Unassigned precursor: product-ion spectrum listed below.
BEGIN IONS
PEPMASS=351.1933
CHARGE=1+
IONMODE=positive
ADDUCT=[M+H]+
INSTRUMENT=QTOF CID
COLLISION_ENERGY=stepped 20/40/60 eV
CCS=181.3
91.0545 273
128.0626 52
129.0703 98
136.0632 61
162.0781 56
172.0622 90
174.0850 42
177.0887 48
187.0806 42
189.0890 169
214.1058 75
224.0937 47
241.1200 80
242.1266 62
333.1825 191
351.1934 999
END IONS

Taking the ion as [M+H]+, the neutral mass is 351.1933 - 1.0073 = 350.1860 Da.
43 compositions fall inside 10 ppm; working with C19H22N6O (+1.5 ppm; RDBE 12).
Fragment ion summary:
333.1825 C19H21N6+, loss of water (H2O)
189.0890 C8H9N6+, loss of C11H14O
172.0622 C8H6N5+, loss of C11H17NO
129.0703 C10H9+, loss of C9H14N6O
91.0545 C7H7+, loss of C12H16N6O
Explained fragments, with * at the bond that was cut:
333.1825 *CC1(c2ccccc2)CCCN(c2ncnc(-n3cccn3)c2N)C1
Taken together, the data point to {1-[5-amino-6-(1H-pyrazol-1-yl)pyrimidin-4-yl]-3-phenylpiperidin-3-yl}methanol (C19H22N6O; Nc1c(N2CCCC(CO)(c3ccccc3)C2)ncnc1-n1cccn1).
